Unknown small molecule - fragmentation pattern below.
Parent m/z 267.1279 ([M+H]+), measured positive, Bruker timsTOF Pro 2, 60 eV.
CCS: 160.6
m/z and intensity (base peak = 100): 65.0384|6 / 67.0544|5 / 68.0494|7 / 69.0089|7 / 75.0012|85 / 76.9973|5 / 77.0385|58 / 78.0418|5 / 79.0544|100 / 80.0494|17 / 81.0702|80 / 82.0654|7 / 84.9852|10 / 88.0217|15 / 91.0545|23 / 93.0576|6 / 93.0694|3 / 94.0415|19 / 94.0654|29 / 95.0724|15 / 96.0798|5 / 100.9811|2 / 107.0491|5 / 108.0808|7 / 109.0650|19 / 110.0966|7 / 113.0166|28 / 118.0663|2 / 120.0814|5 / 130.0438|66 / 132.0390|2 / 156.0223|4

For [M+H]+ the neutral molecule weighs 267.1279 - 1.0073 = 266.1206.
17 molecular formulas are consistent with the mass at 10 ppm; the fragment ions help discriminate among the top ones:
C12H18N4OS +1.8 ppm, 98%
C9H19FN4O2S -2.4 ppm, 85%
C10H23N2O2PS -4.4 ppm, 84%
C14H19ClN2O +7.6 ppm, 72%
Assigned: C12H18N4OS; ppm error +1.8; rings + double bonds 6.
Fragment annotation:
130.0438 C4H8N3S+, loss of C8H11NO
94.0654 C6H8N+, loss of C6H11N3OS
81.0702 C6H9+, loss of C6H10N4OS
79.0544 C6H7+, loss of C6H12N4OS
77.0385 C6H5+, loss of C6H14N4OS
All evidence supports C12H18N4OS with the connectivity CCc1nnc(NC(=O)C2CC23CCNCC3)s1.
